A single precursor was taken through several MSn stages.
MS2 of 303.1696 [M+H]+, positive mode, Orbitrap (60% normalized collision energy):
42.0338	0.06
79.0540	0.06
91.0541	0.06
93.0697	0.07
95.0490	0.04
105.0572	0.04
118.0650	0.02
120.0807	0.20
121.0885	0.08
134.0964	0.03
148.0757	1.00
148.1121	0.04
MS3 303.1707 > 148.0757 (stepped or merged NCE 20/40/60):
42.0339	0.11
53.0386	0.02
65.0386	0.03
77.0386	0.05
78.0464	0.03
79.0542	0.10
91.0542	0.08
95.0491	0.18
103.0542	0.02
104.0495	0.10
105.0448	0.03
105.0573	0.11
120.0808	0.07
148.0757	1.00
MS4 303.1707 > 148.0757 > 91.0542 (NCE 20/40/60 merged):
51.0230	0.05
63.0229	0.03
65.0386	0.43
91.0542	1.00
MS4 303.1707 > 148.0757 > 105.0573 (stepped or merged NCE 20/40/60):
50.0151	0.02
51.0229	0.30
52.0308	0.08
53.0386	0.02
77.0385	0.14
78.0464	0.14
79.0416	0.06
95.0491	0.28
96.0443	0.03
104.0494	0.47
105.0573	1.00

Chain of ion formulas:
C17H23N2O3+ -(C8H13NO2)-> C9H10NO+ -(C2H3NO)-> C7H7+
C17H23N2O3+ -(C8H13NO2)-> C9H10NO+ -(C2H3O)-> C7H7N+
State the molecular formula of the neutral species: C17H22N2O3. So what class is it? Organooxygen compounds / Carbonyl compounds. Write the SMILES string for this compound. CC(C=CC(=O)NO)=CC(C)C(=O)c1ccc(N(C)C)cc1. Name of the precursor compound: trichostatin A. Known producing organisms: Streptomyces hygroscopicus, Streptomyces venezuelae, Streptomyces sioyaensis.
